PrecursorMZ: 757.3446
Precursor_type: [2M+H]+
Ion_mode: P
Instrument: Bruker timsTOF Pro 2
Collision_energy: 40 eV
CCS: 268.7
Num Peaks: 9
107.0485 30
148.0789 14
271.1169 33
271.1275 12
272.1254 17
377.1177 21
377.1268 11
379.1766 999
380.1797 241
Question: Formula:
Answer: C21H22N4O3
Question: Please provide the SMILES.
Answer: Cc1nnc(-c2cccc(C(=O)N3CCN(Cc4cccc(O)c4)CC3)c2)o1
Question: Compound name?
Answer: 3-({4-[3-(5-methyl-1,3,4-oxadiazol-2-yl)benzoyl]piperazin-1-yl}methyl)phenol
